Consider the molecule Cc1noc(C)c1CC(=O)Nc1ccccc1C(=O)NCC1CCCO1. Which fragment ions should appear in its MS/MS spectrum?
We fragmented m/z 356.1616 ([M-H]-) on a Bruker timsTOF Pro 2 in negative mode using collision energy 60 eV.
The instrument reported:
No.,mass/charge,Relative,assignment
1,201.1033,61,C12H13N2O-
2,145.0408,216,C8H5N2O-
3,135.0566,116,C7H7N2O-
4,117.0466,942,C7H5N2-
5,92.0512,999,C6H6N-
